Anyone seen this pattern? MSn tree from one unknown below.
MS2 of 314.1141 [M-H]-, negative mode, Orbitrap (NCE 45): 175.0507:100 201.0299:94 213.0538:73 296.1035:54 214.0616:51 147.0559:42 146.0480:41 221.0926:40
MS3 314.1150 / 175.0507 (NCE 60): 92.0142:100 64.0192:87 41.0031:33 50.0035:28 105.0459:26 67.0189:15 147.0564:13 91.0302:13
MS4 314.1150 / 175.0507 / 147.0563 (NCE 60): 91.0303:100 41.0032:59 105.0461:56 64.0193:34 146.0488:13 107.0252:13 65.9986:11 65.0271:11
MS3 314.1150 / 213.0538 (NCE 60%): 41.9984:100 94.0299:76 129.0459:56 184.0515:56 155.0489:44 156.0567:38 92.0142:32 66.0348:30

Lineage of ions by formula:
C16H16N3O4-, minus C7H9NO2 gives C9H7N2O2-, minus CO gives C8H7N2O-
C16H16N3O4-, minus C5H9O2 gives C11H7N3O2-
formula	C16H17N3O4
smiles	Cc1nc(-c2ccco2)[nH]c(=O)c1C(=O)N1CCC2CC2(O)C1
